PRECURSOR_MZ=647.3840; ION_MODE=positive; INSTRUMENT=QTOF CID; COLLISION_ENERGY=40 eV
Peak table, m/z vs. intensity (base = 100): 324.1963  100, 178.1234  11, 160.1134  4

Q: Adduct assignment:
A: [2M+H]+
Q: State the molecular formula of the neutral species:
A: C21H25NO2
Q: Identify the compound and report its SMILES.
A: Cc1ccc(C)c(CC(=O)N2CCC(CO)(c3ccccc3)C2)c1
